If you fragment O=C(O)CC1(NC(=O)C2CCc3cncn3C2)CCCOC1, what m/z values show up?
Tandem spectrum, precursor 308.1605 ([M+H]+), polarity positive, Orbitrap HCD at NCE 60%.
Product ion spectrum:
67.0541   9; 69.0697   14; 71.0490   33; 79.0541   23; 81.0446   39; 83.0490   12; 94.0650   26; 95.0491   13; 97.0647   49; 104.0494   18; 109.0759   36; 113.0596   24; 121.0760   73; 137.0709   78; 148.0869   19; 149.0709   67; 166.0975   100; 167.0817   24; 220.1083   10; 248.1396   12
